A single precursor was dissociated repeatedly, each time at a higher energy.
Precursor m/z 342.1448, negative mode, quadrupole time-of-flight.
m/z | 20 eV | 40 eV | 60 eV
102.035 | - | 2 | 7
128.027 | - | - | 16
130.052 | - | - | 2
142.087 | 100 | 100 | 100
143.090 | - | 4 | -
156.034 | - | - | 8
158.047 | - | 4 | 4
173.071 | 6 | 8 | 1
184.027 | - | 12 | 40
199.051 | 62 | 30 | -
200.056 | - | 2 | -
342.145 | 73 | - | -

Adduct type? [M-H]-. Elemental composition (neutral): C18H21N3O4. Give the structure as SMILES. CC1CC(C(=O)O)CN(C(=O)Cc2nn(C)c(=O)c3ccccc23)C1.
